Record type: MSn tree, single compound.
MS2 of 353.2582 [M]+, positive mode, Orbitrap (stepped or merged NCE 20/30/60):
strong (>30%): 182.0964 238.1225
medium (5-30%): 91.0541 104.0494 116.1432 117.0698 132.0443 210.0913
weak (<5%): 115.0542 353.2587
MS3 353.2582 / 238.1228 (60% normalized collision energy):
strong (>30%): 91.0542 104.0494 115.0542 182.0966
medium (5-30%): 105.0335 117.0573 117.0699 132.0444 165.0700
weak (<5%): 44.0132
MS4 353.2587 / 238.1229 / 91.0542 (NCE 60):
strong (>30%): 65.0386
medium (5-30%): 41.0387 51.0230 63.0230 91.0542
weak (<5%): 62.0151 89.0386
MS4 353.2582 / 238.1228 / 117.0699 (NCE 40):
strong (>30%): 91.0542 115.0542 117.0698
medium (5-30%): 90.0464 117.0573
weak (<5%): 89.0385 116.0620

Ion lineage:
C23H33N2O+, minus C7H17N gives C16H16NO+
What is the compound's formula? C23H33N2O+
What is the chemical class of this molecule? Diphenylmethanes
Structural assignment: CC(C)[N+](C)(CCC(C(N)=O)(c1ccccc1)c1ccccc1)C(C)C
What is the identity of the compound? isopropamide
